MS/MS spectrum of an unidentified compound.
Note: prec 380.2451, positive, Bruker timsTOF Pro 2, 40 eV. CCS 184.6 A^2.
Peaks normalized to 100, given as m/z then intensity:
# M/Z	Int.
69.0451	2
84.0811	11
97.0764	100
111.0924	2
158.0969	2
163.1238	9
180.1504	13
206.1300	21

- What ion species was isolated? [M+H]+
- what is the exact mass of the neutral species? 379.2372
- Annotated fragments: 206.1300 C11H16N3O+, 180.1504 C10H18N3+, 163.1238 C10H15N2+, 97.0764 C5H9N2+, 84.0811 C5H10N+
- Which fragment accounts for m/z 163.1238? C10H15N2+
- Any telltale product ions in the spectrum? 84.0811 = tetrahydropyridinium (piperidine type)
- Deduce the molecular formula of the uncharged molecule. C22H29N5O
- IHD? 11
- Structural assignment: CCn1ccnc1C1CCCCN1C(=O)NCCc1c[nH]c2cc(C)ccc12
